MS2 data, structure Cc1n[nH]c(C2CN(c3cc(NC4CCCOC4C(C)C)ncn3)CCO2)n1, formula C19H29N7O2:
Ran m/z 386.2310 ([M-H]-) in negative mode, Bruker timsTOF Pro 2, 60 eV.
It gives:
{(340.193, 13)  (236.142, 55)[C12H18N3O2-]  (124.052, 31)[C5H6N3O-]  (123.068, 23)[C5H7N4-]  (122.036, 15)[C5H4N3O-]  (121.052, 14)[C5H5N4-]  (109.027, 10)  (96.057, 100)[C4H6N3-]}
Ion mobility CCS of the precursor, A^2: 194.6
